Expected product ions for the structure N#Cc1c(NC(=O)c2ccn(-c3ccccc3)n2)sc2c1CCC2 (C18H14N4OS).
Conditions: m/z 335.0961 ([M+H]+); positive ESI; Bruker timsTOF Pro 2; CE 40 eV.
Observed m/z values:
104.0497 3, 116.0497 11, 138.0380 2 (C7H8NS+), 142.0528 5 (C9H6N2+), 143.0601 3 (C9H7N2+), 166.0325 7 (C8H8NOS+), 170.0714 4 (C10H8N3+), 171.0557 100 (C10H7N2O+), 317.0855 8 (C18H13N4S+), 335.0960 5 (C18H15N4OS+)
